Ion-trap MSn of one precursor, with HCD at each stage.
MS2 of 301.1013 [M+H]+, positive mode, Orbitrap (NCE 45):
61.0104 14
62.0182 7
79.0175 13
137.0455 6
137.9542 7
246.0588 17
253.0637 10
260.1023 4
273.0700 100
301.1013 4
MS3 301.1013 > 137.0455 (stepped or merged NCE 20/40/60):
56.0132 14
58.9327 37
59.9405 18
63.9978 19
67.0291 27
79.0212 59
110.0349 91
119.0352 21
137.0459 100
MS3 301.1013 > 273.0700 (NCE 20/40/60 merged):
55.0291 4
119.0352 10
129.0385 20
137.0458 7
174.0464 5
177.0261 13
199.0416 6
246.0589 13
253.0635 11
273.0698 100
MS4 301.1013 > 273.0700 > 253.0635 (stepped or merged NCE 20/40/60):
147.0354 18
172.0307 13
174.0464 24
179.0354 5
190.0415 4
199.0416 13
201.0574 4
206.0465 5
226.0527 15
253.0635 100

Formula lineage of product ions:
C14H11F2N6+ -(C2H4)-> C12H7F2N6+ -(FH)-> C12H6FN6+
- Give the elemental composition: C14H10F2N6
- Name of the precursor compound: Cruzain-IN-1
- Structure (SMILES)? CCn1cnc2c(Nc3cc(F)cc(F)c3)nc(C#N)nc21
